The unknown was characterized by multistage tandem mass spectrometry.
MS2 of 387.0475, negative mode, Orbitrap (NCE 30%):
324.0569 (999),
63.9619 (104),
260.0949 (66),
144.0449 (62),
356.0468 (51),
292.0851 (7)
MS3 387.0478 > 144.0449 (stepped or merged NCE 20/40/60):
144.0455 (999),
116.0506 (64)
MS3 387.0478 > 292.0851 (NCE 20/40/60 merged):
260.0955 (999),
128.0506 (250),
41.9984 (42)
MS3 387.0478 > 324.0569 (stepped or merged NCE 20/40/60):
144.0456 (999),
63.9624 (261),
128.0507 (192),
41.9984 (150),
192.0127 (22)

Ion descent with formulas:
C18H15N2O4S2- -(CH3OS)-> C17H12N2O3S-
{"adduct": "[M-H]-", "formula": "C18H16N2O4S2", "smiles": "C[S+]([O-])Cc1cccc(C(=O)NS(=O)(=O)c2cccc3ncccc23)c1"}
